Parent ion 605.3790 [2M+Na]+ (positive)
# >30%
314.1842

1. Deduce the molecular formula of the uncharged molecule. C16H25N3O2
2. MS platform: Bruker timsTOF Pro 2
3. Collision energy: 20 eV
4. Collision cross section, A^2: 238.2
